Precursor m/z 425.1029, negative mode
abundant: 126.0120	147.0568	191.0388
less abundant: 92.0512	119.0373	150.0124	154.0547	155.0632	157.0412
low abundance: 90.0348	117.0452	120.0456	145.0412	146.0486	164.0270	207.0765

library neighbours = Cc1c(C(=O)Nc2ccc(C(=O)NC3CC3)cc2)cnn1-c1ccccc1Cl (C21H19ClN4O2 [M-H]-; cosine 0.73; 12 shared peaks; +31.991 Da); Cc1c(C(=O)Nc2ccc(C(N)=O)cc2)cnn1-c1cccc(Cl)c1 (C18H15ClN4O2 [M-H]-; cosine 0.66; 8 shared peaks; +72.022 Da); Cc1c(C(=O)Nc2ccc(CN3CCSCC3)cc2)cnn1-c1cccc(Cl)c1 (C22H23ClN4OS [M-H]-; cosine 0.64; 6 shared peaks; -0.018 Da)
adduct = [M-H]-
candidate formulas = C21H19ClN4O4 (+1.6 ppm), C19H23F5OS2 (-2.0 ppm), C15H20F2N2O10 (+3.7 ppm); 270 CHNOPSFCl formulas within 10 ppm
formula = C21H19ClN4O4
smiles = COC(=O)CNC(=O)c1ccc(NC(=O)c2cnn(-c3cccc(Cl)c3)c2C)cc1
instrument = Bruker timsTOF Pro 2
collision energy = 60 eV
ccs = 217.7
